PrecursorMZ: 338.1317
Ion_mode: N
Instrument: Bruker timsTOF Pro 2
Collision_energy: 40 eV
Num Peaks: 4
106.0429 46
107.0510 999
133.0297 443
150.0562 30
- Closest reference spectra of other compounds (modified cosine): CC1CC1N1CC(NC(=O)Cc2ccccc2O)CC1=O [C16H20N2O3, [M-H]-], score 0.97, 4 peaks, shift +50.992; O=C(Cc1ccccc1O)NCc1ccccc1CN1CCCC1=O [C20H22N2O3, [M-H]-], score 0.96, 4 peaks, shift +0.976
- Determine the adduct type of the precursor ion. [M-H]-
- What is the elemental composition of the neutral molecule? C19H18FN3O2
- Ion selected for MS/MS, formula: C19H17FN3O2-
- Label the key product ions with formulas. 133.0297 C8H5O2-
- SMILES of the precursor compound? O=C(Cc1ccccc1O)NCCc1ccn(-c2ccc(F)cc2)n1
